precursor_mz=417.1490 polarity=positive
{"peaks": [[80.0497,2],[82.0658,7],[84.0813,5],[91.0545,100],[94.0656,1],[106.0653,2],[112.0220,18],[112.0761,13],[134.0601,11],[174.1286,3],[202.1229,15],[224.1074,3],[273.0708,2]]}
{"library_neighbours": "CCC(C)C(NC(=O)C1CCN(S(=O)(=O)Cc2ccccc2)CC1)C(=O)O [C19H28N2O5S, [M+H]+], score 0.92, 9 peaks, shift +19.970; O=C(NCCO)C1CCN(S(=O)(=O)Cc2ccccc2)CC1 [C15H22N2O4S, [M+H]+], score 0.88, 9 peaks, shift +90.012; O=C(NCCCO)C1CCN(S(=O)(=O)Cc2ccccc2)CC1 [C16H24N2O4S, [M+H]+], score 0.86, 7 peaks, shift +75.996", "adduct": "[M+H]+", "candidate_formulas": "C21H24N2O5S (+2.7 ppm), C13H21ClN10O4 (-4.5 ppm), C21H27ClF2O2S (+6.9 ppm), C14H26F5O6P (+7.2 ppm), C25H16N6O (+7.6 ppm); 193 CHNOPSFCl formulas within 10 ppm", "formula": "C21H24N2O5S", "smiles": "Cc1cc(NC(=O)C2CCN(S(=O)(=O)Cc3ccccc3)CC2)ccc1C(=O)O", "instrument": "Bruker timsTOF Pro 2", "collision_energy": "40 eV", "ccs": "196.9"}
